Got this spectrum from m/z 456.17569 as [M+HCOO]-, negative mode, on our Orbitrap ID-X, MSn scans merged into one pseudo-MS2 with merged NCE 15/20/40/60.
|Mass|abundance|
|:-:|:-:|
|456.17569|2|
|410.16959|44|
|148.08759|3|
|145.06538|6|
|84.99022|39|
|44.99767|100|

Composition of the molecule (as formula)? C20H24F3N3O3
Label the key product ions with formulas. 410.16959 C20H23F3N3O3-, 145.06538 C10H9O-, 84.99022 CF3O-
Output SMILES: O(c1cccc(C2(NC(=O)CCc3cnn(C)c3C)CCOCC2)c1)C(F)(F)F
